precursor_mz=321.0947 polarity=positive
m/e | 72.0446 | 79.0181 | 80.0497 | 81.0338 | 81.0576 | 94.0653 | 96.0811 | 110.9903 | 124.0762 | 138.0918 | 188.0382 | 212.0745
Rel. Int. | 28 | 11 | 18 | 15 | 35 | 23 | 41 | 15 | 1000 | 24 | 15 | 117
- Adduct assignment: [M+H]+
- Suggest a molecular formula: C12H20N2O4S2
- MS2 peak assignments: 212.0745 C10H14NO2S+; 81.0576 C5H7N+
- Inferred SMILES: CCCNC(=O)CSCc1ccc(S(=O)(=O)N(C)C)o1
- Name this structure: 2-({[5-(dimethylsulfamoyl)furan-2-yl]methyl}sulfanyl)-N-propylacetamide
- Instrument: Bruker timsTOF Pro 2
- Energy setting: 20/40/60 eV combined
- CCS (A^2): 165.0
